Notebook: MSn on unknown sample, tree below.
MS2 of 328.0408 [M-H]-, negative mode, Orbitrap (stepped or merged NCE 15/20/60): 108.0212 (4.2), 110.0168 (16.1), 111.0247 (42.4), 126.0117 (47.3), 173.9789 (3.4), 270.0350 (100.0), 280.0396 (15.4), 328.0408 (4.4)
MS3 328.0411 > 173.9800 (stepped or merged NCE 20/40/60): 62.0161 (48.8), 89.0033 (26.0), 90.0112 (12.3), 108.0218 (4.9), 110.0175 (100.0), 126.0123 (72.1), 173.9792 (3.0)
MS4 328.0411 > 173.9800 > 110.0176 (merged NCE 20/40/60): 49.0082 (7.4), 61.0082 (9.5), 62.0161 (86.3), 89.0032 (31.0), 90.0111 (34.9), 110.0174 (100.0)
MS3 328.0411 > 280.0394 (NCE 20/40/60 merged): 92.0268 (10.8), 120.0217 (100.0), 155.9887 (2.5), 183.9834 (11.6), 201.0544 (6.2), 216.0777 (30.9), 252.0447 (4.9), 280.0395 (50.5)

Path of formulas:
C12H11FN3O5S- -(C6H8N3O2)-> C6H3FO3S- -(O2S)-> C6H3FO-
C12H11FN3O5S- -(CHFO)-> C11H10N3O4S-
Top-ranked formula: C12H12FN3O5S
Give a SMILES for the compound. Cn1ccc(NS(=O)(=O)c2ccc(OCC(=O)O)c(F)c2)n1
